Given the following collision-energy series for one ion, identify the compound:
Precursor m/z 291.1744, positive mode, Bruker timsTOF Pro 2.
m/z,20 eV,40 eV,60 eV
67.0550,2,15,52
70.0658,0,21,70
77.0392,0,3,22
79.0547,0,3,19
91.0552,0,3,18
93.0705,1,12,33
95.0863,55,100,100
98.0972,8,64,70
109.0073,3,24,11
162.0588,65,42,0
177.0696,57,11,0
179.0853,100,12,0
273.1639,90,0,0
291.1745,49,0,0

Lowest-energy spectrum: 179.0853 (C6H15N2O2S+) on top. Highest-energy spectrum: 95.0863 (C7H11+) on top.
Anyone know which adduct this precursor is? [M+H]+
Can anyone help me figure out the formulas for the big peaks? 273.1639 C13H25N2O2S+; 179.0853 C6H15N2O2S+; 177.0696 C6H13N2O2S+; 162.0588 C6H12NO2S+; 98.0972 C6H12N+; 95.0863 C7H11+; 93.0705 C7H9+; 91.0552 C7H7+
What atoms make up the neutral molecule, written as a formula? C13H26N2O3S
What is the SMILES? CC1(CO)CCCC1NS(=O)(=O)N1CCCCCC1
